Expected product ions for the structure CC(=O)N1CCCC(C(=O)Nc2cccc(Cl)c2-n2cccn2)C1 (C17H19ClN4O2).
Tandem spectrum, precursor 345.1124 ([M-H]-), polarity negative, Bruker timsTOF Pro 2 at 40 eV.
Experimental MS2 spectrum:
67.0307 11
84.0463 12
126.0920 2
129.0455 12
151.0066 4
165.0224 100
192.0330 50
235.0637 3
247.0655 4
256.0634 6
285.0932 3
303.1023 95
345.1134 7
